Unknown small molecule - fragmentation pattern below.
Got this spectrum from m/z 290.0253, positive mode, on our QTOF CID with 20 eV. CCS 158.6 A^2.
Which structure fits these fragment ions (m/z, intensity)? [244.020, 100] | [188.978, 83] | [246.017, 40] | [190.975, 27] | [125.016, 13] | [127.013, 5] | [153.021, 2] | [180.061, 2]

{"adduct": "[M+H]+", "formula": "C11H12ClNO4S", "smiles": "Cc1cc(S(=O)(=O)N2CCC2C(=O)O)ccc1Cl"}
